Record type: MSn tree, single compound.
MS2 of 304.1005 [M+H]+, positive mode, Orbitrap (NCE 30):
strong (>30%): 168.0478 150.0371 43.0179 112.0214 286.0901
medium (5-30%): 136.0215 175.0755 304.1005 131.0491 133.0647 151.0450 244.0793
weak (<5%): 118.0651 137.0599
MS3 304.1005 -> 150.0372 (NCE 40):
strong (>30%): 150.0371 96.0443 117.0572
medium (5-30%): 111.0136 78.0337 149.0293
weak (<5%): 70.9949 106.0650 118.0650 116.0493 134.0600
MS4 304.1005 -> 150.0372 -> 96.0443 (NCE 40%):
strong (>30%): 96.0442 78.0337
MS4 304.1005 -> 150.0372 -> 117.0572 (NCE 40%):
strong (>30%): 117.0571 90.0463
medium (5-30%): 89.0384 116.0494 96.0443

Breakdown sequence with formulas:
C16H18NO3S+ -(C8H10O3)-> C8H8NS+ -(HS)-> C8H7N+
Question: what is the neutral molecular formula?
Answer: C16H17NO3S
Question: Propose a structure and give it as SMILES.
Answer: CC(=O)c1ccc(OCC(O)CSc2ccccn2)cc1
